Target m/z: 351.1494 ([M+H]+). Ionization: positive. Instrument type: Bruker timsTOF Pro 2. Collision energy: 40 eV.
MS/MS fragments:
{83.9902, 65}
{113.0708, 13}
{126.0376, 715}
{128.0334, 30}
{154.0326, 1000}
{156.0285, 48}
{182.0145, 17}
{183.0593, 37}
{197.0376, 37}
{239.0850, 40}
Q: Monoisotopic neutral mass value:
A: 350.1413
Q: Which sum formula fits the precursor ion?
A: C16H23N4O3S+
Q: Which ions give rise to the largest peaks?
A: 154.0326 C7H8NOS+; 126.0376 C6H8NS+; 83.9902 C3H2NS+
Q: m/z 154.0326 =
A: C7H8NOS+
Q: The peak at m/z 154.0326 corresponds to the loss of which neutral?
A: C9H15N3O2
Q: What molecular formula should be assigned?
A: C16H22N4O3S
Q: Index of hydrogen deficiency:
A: 8
Q: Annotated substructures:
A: amide; morpholine; thiazole
Q: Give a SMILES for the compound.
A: CC(C)c1nnc(C2COCCN2C(=O)c2cnc(C(C)C)s2)o1
